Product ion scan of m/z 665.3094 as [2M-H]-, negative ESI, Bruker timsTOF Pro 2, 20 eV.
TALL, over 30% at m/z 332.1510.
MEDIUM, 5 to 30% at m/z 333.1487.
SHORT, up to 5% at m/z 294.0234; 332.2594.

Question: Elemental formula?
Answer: C18H23NO5
